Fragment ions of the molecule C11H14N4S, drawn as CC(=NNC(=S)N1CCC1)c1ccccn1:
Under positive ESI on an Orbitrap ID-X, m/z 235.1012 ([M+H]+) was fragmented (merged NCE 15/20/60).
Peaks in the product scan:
Abundant, 30-100% | 79.0414	178.0433
Less abundant, 5-30% | 54.0337	55.0415	58.0650	71.9900	95.0364	100.0213	120.0680	190.0434	218.0748	235.1013
Low abundance, 0-5% | 82.0285	96.0442	136.0215	151.0323
